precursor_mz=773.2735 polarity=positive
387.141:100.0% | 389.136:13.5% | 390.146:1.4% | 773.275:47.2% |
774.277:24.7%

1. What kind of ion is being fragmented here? [2M+H]+
2. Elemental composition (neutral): C17H26N2O4S2
3. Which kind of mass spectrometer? Bruker timsTOF Pro 2
4. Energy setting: 20 eV
5. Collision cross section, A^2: 255.3
